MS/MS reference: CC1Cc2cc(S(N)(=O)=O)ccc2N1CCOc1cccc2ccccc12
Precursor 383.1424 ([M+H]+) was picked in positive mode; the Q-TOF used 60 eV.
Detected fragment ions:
> 30 %: [144.0815]
5–30 %: [116.0513, 117.0604, 130.0662, 143.0742, 158.0975, 209.0385, 223.0546]
